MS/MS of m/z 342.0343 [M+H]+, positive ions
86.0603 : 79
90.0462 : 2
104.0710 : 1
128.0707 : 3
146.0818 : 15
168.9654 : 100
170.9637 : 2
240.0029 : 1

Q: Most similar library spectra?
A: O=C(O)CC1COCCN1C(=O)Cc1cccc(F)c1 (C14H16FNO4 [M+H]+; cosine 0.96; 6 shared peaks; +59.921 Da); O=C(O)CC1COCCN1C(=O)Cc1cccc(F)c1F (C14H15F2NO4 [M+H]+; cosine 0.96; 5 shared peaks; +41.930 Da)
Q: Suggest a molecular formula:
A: C14H16BrNO4
Q: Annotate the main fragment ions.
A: 168.9654 C7H6Br+; 146.0818 C6H12NO3+; 86.0603 C4H8NO+
Q: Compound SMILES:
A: O=C(O)CC1COCCN1C(=O)Cc1ccc(Br)cc1
Q: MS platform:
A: Bruker timsTOF Pro 2
Q: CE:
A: 40 eV
Q: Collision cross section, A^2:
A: 168.8
